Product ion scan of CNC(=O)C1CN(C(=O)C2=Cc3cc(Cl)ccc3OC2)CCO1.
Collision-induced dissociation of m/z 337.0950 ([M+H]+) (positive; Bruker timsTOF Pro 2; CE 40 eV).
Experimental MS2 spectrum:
102.047/2[C8H6+] 137.016/2[C8H6Cl+] 149.016/42[C9H6Cl+] 165.011/64[C9H6ClO+] 193.006/100[C10H6ClO2+]
Ion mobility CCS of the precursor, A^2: 178.1
